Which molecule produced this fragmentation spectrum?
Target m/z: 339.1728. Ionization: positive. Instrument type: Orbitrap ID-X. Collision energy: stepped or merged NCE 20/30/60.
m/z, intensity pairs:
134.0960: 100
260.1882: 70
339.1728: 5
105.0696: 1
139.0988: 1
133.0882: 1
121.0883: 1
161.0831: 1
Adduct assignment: [M+H]+. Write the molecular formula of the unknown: C17H26N2O3S. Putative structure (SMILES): Cc1cccc(N(CC(=O)N2CCCCCC2)S(C)(=O)=O)c1C.
